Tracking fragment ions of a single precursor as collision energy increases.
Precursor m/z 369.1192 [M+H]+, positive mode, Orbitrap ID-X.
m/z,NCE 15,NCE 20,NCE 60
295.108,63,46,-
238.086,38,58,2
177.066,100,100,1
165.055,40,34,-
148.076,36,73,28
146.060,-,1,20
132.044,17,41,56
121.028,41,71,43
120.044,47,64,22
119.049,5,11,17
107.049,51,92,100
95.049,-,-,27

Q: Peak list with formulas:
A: 165.055 C9H9O3+; 148.076 C9H10NO+; 146.060 C9H8NO+; 132.044 C8H6NO+; 119.049 C8H7O+; 107.049 C7H7O+; 95.049 C6H7O+
Q: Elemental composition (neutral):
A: C18H16N4O5
Q: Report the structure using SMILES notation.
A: O=C(Cn1nnc2ccccc2c1=O)NC(Cc1ccc(O)cc1)C(=O)O
